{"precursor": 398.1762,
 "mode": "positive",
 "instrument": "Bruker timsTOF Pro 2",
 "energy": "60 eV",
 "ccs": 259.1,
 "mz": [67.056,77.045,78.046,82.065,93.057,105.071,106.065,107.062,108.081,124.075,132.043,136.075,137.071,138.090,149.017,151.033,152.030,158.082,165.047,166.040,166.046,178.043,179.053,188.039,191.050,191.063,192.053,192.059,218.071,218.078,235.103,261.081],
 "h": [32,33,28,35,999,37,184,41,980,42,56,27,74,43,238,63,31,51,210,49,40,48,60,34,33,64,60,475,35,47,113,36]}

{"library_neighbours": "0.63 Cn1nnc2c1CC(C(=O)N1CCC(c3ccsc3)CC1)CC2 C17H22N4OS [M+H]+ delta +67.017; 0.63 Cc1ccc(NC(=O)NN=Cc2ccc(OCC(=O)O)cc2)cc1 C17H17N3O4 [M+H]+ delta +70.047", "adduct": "[M+H]+", "candidate_formulas": "C13H28ClF4N5S (-0.2 ppm), C19H23N7OS (+1.1 ppm), C14H29FN5O3PS (-5.9 ppm), C12H28N7O4PS (+7.1 ppm); 97 CHNOPSFCl formulas within 10 ppm", "formula": "C19H23N7OS", "groups": "amide, piperazine, thiophene, pyrimidine", "smiles": "Cc1cc2c(N3CCN(C(=O)C4CCc5nnn(C)c5C4)CC3)ncnc2s1"}
